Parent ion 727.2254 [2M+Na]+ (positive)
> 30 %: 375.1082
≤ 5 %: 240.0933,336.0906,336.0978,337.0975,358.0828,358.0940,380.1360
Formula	C18H16N4O4
Precursor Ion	C36H32N8NaO8+
Smiles	COc1cc(NC(=O)c2cnc3ccccc3n2)c(C(N)=O)cc1OC
Instrument	Bruker timsTOF Pro 2
Collision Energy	40 eV
Ccs	255.8
